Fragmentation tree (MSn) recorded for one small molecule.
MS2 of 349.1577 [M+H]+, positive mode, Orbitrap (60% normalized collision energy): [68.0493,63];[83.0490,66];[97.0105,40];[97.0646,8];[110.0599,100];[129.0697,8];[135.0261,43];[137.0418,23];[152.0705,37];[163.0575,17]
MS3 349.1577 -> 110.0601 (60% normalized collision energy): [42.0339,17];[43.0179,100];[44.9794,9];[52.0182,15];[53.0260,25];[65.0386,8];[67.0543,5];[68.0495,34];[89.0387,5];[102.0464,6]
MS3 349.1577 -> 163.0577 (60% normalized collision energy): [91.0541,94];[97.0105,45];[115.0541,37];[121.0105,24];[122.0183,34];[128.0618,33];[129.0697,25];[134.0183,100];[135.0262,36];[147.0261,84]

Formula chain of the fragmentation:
C18H25N2O3S+ -(C12H17NO2S)-> C6H8NO+
C18H25N2O3S+ -(C8H14N2O3)-> C10H11S+
Question: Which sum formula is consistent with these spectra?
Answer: C18H24N2O3S
Question: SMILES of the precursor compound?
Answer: Cc1noc(C)c1CCC(=O)NCC1(c2ccsc2)CCOCC1
